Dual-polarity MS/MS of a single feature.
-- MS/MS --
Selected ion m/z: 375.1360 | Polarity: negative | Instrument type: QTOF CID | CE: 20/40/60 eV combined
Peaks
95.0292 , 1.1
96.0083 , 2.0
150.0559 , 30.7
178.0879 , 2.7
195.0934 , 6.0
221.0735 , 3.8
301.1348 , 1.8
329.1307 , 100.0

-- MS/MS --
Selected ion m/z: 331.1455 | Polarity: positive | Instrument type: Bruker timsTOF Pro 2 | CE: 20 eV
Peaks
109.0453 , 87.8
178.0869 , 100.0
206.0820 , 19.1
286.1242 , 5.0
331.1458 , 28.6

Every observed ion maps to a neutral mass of 330.1378 from 375.1360 as [M+HCOO]-, 330.1382 from 331.1455 as [M+H]+.
formula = C18H19FN2O3
fragments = from the [M+HCOO]- precursor, 329.1307 C18H18FN2O3-; 221.0735 C11H10FN2O2-; 195.0934 C10H12FN2O-; 150.0559 C8H8NO2-
smiles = CC(C(=O)NCc1ccc(F)cc1)N1C(=O)C2CC=CCC2C1=O
